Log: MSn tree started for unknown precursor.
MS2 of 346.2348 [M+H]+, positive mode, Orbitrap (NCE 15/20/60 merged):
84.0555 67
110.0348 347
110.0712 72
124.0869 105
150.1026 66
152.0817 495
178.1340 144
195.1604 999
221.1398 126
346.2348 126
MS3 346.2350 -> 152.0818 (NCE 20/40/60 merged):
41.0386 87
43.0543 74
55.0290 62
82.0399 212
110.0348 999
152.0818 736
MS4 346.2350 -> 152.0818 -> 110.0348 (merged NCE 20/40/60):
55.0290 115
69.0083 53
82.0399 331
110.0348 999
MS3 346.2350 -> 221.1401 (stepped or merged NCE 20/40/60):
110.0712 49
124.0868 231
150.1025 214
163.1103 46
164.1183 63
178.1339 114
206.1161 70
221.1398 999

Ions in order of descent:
C17H28N7O+ -(C10H18N4)-> C7H10N3O+ -(C3H6)-> C4H4N3O+
C17H28N7O+ -(C6H11N3)-> C11H17N4O+
Elemental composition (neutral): C17H27N7O. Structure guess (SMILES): CCCn1nccc1NC(=O)NC1CCCN(c2cc(C)nn2C)C1.
